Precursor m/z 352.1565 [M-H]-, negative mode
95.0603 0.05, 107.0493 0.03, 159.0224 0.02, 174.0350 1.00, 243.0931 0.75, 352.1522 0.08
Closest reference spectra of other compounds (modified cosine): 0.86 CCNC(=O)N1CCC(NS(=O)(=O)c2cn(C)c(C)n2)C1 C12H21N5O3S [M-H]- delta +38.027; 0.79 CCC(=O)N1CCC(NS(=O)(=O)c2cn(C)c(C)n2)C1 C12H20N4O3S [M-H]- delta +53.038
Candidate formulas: C22H19N5 (-0.8 ppm), C14H23N7O2S (+1.1 ppm), C19H25F2NOS (+3.6 ppm), C19H20FN5O (-4.0 ppm), C13H25ClF5N3 (-5.5 ppm); 51 CHNOPSFCl formulas within 10 ppm
Give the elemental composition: C14H23N7O2S
Can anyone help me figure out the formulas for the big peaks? 243.0931 C9H15N4O2S-; 95.0603 C5H7N2-
Which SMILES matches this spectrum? CCc1nc(CN2CCN(S(=O)(=O)c3cn(C)c(C)n3)CC2)n[nH]1
MS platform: Bruker timsTOF Pro 2
CE: 40 eV
Collision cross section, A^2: 175.9
